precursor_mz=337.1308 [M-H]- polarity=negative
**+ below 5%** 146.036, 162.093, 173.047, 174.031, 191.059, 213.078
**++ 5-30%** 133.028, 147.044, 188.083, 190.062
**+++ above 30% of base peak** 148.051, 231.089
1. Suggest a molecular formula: C18H18N4O3
2. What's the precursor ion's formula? C18H17N4O3-
3. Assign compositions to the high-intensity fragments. 231.089 C11H11N4O2-; 190.062 C9H8N3O2-; 148.051 C7H6N3O-; 147.044 C9H7O2-; 133.028 C8H5O2-
4. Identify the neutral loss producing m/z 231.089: C7H6O
5. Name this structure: 1-methyl-5-(3-methyl-2,3,4,5-tetrahydro-1,4-benzoxazepine-4-carbonyl)-1H-pyrazolo[3,4-b]pyridin-4-ol
6. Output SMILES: CC1COc2ccccc2CN1C(=O)c1cnc2c(cnn2C)c1O
7. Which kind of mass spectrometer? Bruker timsTOF Pro 2
8. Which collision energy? 40 eV
9. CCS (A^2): 181.2
